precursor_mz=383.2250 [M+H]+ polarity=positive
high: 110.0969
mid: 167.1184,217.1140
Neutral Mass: 382.2169
Formula: C22H27FN4O
Smiles: c1cc(F)ccc1-n1ccnc1C1N(C(=O)C23CCCN2CCC3)CC1(C)C
Instrument: Bruker timsTOF Pro 2
Collision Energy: 40 eV
Ccs: 190.4
